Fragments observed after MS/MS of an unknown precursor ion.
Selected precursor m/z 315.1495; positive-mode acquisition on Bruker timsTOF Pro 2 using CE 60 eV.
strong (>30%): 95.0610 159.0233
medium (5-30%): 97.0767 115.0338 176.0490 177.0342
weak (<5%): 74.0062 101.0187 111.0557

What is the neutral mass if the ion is [M+H]+? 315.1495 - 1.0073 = 314.1422 Da.
formula_candidates=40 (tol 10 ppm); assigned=C13H22N4O3S; error=+3.1 ppm; rdbe=5
Assigned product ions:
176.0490 C5H10N3O2S+, loss of C8H13NO
115.0338 C4H7N2S+, loss of C9H16N2O3
111.0557 C5H7N2O+, loss of C8H16N2O2S
97.0767 C5H9N2+, loss of C8H14N2O3S
95.0610 C5H7N2+, loss of C8H16N2O3S
Parts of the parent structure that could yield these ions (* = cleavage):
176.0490 *NS(=O)(=O)c1cn(C)c(C)n1
97.0767 *c1cn(C)c(C)n1
95.0610 *c1cn(C)c(C)n1
Hence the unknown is Cc1nc(S(=O)(=O)NCCC(=O)NCC2CCC2)cn1C, corresponding to C13H22N4O3S.
